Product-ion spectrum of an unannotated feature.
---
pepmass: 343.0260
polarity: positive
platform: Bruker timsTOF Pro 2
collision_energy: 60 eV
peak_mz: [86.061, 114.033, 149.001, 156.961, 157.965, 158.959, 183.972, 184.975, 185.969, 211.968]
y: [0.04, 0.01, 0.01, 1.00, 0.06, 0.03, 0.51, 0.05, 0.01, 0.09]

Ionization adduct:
[M+H]+
Theoretical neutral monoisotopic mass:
342.0174
Which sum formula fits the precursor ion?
C14H13Cl2N2O4+
Propose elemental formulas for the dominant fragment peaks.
211.968 C9H4Cl2NO+, 183.972 C8H4Cl2N+, 86.061 C4H8NO+
Give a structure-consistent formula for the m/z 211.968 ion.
C9H4Cl2NO+
Precursor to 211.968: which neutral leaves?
C5H9NO3
What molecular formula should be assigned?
C14H12Cl2N2O4
Degrees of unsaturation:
9
Which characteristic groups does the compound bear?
carboxylic acid, amide, benzene ring, indole, morpholine, aryl chloride
Best-matching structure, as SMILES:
O=C(O)C1COCCN1C(=O)c1[nH]c2ccc(Cl)cc2c1Cl
